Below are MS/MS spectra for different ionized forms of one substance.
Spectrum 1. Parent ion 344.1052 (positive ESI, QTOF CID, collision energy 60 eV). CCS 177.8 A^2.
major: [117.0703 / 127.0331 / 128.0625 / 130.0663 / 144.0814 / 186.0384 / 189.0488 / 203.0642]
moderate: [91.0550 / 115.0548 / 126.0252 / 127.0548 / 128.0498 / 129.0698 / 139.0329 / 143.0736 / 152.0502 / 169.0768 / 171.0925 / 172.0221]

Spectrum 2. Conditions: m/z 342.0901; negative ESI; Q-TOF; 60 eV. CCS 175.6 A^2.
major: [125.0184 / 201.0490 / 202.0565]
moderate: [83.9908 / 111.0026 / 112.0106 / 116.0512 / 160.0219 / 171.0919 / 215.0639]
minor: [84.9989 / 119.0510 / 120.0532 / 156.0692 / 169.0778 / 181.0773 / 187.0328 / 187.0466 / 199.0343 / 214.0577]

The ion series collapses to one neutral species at 343.0979 from 344.1052 as [M+H]+; 343.0974 from 342.0901 as [M-H]-.
Question: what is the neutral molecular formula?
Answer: C15H16F3N3OS
Question: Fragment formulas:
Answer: from the [M+H]+ precursor, 203.0642 C11H11N2S+; 172.0221 C10H6NS+; 139.0329 C6H7N2S+
Question: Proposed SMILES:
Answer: C(=O)(CSc1nc(Cc2ccccc2)c(C)[nH]1)NCC(F)(F)F
